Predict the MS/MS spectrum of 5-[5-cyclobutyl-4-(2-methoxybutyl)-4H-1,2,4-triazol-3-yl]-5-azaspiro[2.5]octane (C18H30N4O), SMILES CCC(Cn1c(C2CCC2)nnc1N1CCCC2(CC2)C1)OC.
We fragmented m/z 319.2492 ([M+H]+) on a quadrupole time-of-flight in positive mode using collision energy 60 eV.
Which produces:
67.0544	132 C5H7+
87.0808	211 C5H11O+
111.0666	237
123.0669	1000
137.0829	320 C6H9N4+
151.0981	155 C7H11N4+
163.0988	250 C8H11N4+
175.0974	230 C9H11N4+
176.1058	186
177.1139	324 C9H13N4+
203.1306	166 C11H15N4+
205.1446	259 C11H17N4+
CCS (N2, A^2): 177.6
